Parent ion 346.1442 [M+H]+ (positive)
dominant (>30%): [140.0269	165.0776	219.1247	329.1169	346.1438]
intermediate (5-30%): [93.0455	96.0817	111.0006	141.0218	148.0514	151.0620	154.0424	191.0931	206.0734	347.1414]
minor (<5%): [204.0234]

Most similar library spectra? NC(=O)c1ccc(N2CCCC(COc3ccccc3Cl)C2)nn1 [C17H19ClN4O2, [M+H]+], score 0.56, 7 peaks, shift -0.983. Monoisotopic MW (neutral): 345.1356. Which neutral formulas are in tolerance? C15H19N7OS (-0.7 ppm), C15H25ClN3O2P (-1.1 ppm), C17H20ClN5O (+3.7 ppm), C14H24ClN5OS (-6.0 ppm), C14H20FN3O6 (+9.6 ppm); 62 CHNOPSFCl formulas within 10 ppm. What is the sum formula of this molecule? C17H20ClN5O. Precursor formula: C17H21ClN5O+. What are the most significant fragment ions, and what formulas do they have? 329.1169 C17H18ClN4O+, 219.1247 C11H15N4O+, 165.0776 C7H9N4O+, 151.0620 C6H7N4O+, 140.0269 C7H7ClN+. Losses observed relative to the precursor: H3N (ammonia) to 329.1169. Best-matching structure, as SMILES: NC(=O)c1ccc(N2CCCC(CNc3ccc(Cl)cc3)C2)nn1. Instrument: Bruker timsTOF Pro 2. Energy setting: 20/40/60 eV combined. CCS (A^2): 180.3.
